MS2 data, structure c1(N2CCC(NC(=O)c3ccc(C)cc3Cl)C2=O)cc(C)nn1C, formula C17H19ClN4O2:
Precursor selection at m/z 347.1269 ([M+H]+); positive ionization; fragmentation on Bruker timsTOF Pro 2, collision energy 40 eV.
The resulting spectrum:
Peak;MZ;rel. int.
1;83.0612;2
2;95.0611;2
3;96.0688;3
4;124.0876;100
5;125.0157;2
6;139.0314;5
7;150.1031;9
8;152.1187;22
9;153.0106;20
10;168.1137;3
